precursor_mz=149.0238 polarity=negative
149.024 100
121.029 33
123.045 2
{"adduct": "[M-H]-", "neutral_mass": "150.0317", "formula": "C8H6O3", "fragments": "121.029 C7H5O2-", "rdbe": "6", "class": "Benzofurans", "name": "6-hydroxybenzofuran-3(2H)-one", "smiles": "O=C1COc2cc(O)ccc21", "instrument": "Orbitrap ID-X", "collision_energy": "NCE 20%"}
